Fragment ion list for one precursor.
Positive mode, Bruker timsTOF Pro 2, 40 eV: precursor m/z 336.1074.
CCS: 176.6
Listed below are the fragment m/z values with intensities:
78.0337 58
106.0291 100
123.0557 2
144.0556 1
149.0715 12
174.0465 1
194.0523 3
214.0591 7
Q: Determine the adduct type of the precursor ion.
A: [M+H]+
Q: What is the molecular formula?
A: C15H12F3N5O
Q: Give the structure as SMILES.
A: N#Cc1ccc(C(F)(F)F)nc1NCCNC(=O)c1cccnc1
Q: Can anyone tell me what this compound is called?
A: N-(2-{[3-cyano-6-(trifluoromethyl)pyridin-2-yl]amino}ethyl)pyridine-3-carboxamide
